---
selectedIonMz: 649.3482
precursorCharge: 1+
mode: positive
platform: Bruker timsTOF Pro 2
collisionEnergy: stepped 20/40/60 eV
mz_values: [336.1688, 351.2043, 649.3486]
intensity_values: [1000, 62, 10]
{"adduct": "[2M+Na]+", "formula": "C18H23N3O2", "precursor_ion": "C36H46N6NaO4+"}
